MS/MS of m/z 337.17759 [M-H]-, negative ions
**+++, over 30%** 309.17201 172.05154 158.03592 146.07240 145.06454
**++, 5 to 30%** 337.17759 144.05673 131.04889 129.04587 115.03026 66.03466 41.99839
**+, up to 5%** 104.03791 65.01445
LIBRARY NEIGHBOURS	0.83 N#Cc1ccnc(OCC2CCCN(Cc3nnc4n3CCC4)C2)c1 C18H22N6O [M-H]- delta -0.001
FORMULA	C18H22N6O
RDBE	11
GROUPS	amide; benzene ring
SMILES	Cc1nnnn1-c1cccc(NC(=O)C(CC(C)C)n2cccc2)c1
INSTRUMENT	Orbitrap ID-X, MSn scans merged into one pseudo-MS2
COLLISION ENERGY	NCE 20/30/40/60 merged
